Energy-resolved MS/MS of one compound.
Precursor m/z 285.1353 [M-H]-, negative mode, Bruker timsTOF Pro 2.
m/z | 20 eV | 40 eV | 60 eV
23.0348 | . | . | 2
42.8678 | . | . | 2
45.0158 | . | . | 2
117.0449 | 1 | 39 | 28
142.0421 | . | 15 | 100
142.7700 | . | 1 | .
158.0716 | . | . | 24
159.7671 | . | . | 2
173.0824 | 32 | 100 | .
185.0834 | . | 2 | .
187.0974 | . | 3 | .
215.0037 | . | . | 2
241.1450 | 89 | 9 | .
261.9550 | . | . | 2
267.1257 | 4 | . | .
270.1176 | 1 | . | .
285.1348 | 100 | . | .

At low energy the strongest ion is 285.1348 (C15H17N4O2-), but at high energy 142.0421 (C8H4N3-) outgrows it.
1. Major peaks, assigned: 241.1450 C14H17N4-, 173.0824 C9H9N4-, 158.0716 C9H8N3-, 142.0421 C8H4N3-
2. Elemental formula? C15H18N4O2
3. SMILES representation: C(=O)(O)C1CCCN(c2nc(NC)c3ccccc3n2)C1
4. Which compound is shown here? 1-[4-(methylamino)quinazolin-2-yl]piperidine-3-carboxylic acid
